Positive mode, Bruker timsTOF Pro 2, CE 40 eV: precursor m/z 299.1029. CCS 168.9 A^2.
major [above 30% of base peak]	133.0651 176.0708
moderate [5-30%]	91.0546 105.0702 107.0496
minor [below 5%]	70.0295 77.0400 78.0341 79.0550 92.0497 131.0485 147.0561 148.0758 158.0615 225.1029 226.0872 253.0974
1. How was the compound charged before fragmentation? [M+H]+
2. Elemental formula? C16H14N2O4
3. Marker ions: 91.0546 = benzyl/tropylium
4. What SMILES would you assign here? O=C(O)c1ccc(C(=O)N2CCOc3ccccc3C2)cn1
